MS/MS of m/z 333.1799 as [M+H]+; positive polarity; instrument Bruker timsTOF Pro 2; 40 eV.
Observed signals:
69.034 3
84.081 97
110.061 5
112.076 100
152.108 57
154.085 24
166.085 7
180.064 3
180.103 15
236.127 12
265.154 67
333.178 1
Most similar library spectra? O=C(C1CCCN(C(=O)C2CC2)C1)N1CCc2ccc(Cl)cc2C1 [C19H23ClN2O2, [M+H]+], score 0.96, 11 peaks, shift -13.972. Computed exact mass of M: 332.1712. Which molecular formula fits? C16H23F3N2O2. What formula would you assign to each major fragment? 265.154 C12H20F3N2O+; 236.127 C11H17F3NO+; 180.103 C10H14NO2+; 180.064 C7H9F3NO+; 166.085 C7H11F3N+; 154.085 C6H11F3N+; 112.076 C6H10NO+; 84.081 C5H10N+. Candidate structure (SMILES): O=C(C1CC1)N1CCCC(C(=O)N2CCCC(C(F)(F)F)C2)C1.
